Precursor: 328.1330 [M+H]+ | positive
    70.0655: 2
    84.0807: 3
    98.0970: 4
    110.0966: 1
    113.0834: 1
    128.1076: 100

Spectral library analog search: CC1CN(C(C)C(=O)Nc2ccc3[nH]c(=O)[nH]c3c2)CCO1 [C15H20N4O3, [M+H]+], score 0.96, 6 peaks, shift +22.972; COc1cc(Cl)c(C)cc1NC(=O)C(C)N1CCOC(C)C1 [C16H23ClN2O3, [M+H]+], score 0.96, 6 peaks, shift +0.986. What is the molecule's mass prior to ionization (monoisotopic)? 327.1253. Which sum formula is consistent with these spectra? C14H21N3O4S. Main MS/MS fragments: 128.1076 C7H14NO+, 98.0970 C6H12N+. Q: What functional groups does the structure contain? amide; tertiary amine; sulfonamide; benzene ring; morpholine. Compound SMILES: c1cc(NC(=O)C(C)N2CCOC(C)C2)ccc1S(N)(=O)=O. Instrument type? Bruker timsTOF Pro 2. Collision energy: 40 eV. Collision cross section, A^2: 184.8.
